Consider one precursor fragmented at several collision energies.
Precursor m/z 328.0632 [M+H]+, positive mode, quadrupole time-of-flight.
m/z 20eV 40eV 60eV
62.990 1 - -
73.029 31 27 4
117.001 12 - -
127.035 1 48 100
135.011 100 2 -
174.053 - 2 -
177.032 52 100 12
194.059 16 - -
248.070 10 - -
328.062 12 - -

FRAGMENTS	194.059 C8H8F4N+, 177.032 C8H5F4+, 135.011 C4H7O3S+, 117.001 C4H5O2S+
FORMULA	C12H13F4NO3S
SMILES	O=S(C)(=O)CCC(=O)NC(c1ccc(F)cc1)C(F)(F)F
